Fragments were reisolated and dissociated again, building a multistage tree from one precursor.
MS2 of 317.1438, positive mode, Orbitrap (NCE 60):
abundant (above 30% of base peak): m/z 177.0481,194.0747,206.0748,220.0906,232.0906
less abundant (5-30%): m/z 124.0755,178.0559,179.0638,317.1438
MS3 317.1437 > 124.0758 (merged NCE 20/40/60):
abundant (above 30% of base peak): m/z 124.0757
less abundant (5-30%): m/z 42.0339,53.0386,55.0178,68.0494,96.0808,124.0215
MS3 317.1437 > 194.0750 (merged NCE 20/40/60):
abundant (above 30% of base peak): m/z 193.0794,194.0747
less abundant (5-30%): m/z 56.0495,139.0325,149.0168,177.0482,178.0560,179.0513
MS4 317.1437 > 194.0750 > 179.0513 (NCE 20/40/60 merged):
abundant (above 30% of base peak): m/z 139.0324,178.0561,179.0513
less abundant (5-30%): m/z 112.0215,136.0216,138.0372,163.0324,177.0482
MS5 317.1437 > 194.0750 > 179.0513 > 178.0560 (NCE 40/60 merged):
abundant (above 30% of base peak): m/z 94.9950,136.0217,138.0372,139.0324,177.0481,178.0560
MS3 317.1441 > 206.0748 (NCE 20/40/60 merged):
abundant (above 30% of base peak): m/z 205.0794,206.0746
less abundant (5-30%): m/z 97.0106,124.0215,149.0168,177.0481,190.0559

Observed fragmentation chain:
C16H21N4OS+ -(C9H11N3S)-> C7H10NO+
C16H21N4OS+ -(C7H9NO)-> C9H12N3S+ -(CH3)-> C8H9N3S+
C16H21N4OS+ -(C6H9NO)-> C10H12N3S+
Which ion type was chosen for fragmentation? [M+H]+
What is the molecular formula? C16H20N4OS
Annotated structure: CCc1nc(N2CCN3C(=O)CCC3C2)c2scc(C)c2n1
